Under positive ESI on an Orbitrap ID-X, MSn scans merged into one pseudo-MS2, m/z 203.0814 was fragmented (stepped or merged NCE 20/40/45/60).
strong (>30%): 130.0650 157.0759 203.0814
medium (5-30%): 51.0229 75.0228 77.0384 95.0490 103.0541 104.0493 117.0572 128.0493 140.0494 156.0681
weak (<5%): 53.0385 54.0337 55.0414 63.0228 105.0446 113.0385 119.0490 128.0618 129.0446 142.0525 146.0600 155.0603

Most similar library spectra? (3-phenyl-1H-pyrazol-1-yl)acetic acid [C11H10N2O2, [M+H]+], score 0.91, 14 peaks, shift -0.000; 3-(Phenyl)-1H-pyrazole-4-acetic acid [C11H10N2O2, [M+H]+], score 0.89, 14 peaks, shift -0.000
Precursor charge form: [M+H]+
Neutral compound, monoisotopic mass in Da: 202.0742
Proposed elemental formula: C11H10N2O2
Losses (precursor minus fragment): CH2O2 (formic acid (or H2O + CO)) to 157.0759
Diagnostic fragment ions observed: 77.0384 = phenyl
Top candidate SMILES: O=C(O)Cc1cnn(-c2ccccc2)c1
Which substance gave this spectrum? (1-phenyl-1H-pyrazol-4-yl)acetic acid
